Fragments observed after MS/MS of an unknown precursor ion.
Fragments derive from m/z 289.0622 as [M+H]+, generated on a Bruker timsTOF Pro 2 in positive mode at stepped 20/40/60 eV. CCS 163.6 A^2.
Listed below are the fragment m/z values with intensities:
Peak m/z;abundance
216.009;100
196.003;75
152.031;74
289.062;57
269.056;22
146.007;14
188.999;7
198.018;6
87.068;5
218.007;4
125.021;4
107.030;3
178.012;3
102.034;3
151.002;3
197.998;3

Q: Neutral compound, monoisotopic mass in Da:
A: 288.0544
Q: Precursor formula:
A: C12H12F3N2OS+
Q: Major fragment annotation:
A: 269.056 C12H11F2N2OS+, 216.009 C9H5F3NS+, 188.999 C8H4F3S+
Q: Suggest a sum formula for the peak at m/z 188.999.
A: C8H4F3S+
Q: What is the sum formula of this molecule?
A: C12H11F3N2OS
Q: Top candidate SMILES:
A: CCNC(=O)CSc1ccc(C#N)c(C(F)(F)F)c1
Q: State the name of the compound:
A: 2-{[4-cyano-3-(trifluoromethyl)phenyl]sulfanyl}-N-ethylacetamide
